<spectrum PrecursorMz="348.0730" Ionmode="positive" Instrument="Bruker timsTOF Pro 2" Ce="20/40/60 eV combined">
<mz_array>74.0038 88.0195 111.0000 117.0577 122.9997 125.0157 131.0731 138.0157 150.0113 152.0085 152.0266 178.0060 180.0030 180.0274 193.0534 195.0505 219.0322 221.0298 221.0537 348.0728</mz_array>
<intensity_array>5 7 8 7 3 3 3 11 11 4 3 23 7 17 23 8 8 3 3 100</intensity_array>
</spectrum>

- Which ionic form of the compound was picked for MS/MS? [M+H]+
- Formula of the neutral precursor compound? C14H13ClF3N3O2
- Give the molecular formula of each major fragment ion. 219.0322 C11H8ClN2O+; 138.0157 C4H3F3NO+; 88.0195 C3H3FNO+
- RDBE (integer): 8
- Give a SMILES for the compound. Cc1nn(-c2ccc(Cl)cc2)cc1C(=O)NC(CO)C(F)(F)F
